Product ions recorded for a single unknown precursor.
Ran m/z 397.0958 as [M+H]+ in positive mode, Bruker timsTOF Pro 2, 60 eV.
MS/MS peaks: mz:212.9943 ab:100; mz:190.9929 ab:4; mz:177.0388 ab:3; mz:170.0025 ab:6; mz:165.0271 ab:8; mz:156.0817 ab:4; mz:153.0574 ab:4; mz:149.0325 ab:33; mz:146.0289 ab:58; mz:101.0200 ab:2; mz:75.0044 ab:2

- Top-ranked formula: C17H15F3N4O2S
- Connectivity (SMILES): Cn1cc(S(=O)(=O)N2CC=C(c3ccc(C#N)cc3)CC2)c(C(F)(F)F)n1
